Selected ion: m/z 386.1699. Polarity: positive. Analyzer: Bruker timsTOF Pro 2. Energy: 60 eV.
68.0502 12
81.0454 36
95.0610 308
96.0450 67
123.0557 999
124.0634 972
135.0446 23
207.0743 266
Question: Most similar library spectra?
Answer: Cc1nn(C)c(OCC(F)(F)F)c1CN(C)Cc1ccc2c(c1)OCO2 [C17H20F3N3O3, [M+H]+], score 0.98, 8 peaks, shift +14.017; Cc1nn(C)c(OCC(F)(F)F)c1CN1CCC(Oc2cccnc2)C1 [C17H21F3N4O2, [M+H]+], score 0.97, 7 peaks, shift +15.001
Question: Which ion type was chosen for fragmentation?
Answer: [M+H]+
Question: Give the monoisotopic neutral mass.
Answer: 385.1613
Question: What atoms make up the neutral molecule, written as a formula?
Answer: C18H22F3N3O3
Question: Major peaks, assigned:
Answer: 207.0743 C8H10F3N2O+; 124.0634 C6H8N2O+; 123.0557 C6H7N2O+
Question: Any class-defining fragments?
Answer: 135.0446 = methylenedioxybenzyl or methoxybenzoyl
Question: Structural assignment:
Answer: Cc1nn(C)c(OCC(F)(F)F)c1CN(CC)Cc1ccc2c(c1)OCO2
